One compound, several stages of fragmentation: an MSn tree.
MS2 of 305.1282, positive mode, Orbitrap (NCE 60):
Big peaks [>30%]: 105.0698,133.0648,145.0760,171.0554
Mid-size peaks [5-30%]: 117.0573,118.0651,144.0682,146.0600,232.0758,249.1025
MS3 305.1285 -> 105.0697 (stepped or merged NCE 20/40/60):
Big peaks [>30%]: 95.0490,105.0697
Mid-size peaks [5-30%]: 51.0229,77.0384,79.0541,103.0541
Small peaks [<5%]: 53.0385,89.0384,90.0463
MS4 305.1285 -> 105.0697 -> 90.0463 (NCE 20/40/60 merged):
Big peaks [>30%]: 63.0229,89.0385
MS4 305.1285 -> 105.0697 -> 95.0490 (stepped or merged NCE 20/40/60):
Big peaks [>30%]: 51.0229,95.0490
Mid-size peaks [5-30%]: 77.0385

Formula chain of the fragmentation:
C19H17N2O2+ -(C11H8N2O2)-> C8H9+ -(CH3)-> C7H6+
- Ionization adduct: [M+H]+
- Give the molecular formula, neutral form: C19H16N2O2
- Deduced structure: O=C(Nc1cnc2ccccc2c1)C1CCOc2ccccc21
